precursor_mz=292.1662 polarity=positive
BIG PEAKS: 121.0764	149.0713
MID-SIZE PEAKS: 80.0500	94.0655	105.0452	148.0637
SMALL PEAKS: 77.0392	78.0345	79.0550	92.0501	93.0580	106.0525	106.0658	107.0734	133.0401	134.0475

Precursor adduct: [M+H]+. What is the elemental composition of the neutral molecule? C15H21N3O3. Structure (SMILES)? Cc1ccc(NC(=O)N2CCOC3(CCOC3)C2)c(C)n1. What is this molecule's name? N-(2,6-dimethylpyridin-3-yl)-2,6-dioxa-9-azaspiro[4.5]decane-9-carboxamide. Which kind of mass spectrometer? Bruker timsTOF Pro 2. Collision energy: 60 eV. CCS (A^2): 169.5.
